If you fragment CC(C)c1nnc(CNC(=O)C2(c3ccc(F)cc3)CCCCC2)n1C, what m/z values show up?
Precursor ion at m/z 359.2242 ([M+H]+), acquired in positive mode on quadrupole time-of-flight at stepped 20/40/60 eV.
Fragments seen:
above 30% of base peak at m/z 109.045 [C7H6F+],359.226 [C20H28FN4O+].
5-30% at m/z 126.103 [C6H12N3+],138.103,155.130 [C7H15N4+],177.108 [C12H14F+].
below 5% at m/z 111.080 [C7H11O+].
